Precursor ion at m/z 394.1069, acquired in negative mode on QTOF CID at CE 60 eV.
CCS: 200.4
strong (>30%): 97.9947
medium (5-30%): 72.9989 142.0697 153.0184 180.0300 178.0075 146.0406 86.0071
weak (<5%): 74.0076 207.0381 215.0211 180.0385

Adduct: [M-H]-
Neutral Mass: 395.1137
Formula: C18H22FN3O2S2
Groups: urea; benzene ring; thiazole; aryl fluoride
Smiles: c1cc(F)ccc1Cc1cnc(NC(=O)N2CCS(=O)C(C)(C)CC2)s1
Name: N-{5-[(4-fluorophenyl)methyl]-1,3-thiazol-2-yl}-7,7-dimethyl-1-oxo-1lambda4,4-thiazepane-4-carboxamide
